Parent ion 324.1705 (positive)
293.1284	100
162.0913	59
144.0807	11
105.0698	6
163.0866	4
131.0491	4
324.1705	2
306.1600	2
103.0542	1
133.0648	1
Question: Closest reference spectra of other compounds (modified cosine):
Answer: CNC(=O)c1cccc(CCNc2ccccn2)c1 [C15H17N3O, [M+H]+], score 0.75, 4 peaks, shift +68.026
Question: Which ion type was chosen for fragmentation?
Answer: [M+H]+
Question: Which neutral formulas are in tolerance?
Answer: C11H22F5N3O2 (0.0 ppm), C19H21N3O2 (-0.5 ppm), C10H23FN7O2P (-0.8 ppm), C11H23ClFN7O (-1.4 ppm); 14 CHNOPSFCl formulas within 5 ppm
Question: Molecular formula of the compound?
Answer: C19H21N3O2
Question: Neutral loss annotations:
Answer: CH5N (methylamine) to 293.1284
Question: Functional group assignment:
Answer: amide; lactam; secondary amine; benzene ring
Question: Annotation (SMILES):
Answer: CNCCc1ccccc1C(=O)Nc1ccc2c(c1)CCC(=O)N2
Question: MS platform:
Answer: Orbitrap ID-X
Question: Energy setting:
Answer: 30% (normalized)
